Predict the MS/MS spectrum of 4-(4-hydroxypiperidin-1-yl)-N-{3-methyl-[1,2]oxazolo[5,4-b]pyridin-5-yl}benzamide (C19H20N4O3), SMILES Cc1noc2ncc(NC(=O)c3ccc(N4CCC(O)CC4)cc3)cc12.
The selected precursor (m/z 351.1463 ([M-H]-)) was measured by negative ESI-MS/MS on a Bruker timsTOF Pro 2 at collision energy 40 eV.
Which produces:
160.0152 100 C7H2N3O2-
336.1242 62 C18H16N4O3-
335.1168 7 C18H15N4O3-
243.1140 2
CCS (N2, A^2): 196.9
